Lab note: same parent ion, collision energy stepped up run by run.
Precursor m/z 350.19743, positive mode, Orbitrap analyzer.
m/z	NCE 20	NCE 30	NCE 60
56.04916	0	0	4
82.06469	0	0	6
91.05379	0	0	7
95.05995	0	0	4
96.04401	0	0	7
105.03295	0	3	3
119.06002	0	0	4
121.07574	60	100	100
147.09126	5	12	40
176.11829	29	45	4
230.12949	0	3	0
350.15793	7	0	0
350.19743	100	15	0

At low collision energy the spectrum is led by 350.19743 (C20H24N5O+); at high energy, 121.07574 (C7H9N2+) takes over.
1. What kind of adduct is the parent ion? [M+H]+
2. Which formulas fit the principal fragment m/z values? 176.11829 C10H14N3+; 147.09126 C9H11N2+; 121.07574 C7H9N2+
3. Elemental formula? C20H23N5O
4. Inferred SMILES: O=C(CN1CCN(c2ccccn2)CC1)N1N=CCC1c1ccccc1
5. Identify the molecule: 1-(5-phenyl-4,5-dihydro-1H-pyrazol-1-yl)-2-[4-(pyridin-2-yl)piperazin-1-yl]ethanone
